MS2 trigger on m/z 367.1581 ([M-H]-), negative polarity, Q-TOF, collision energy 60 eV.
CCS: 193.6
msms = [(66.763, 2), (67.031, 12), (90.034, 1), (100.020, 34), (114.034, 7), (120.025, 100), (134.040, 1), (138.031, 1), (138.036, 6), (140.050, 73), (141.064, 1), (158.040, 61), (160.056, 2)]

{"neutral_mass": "368.1649", "formula": "C20H21FN4O2", "smiles": "N#Cc1cc(F)cc(C2(C(=O)NC3CC(Cn4ccnc4)CC3O)CC2)c1"}
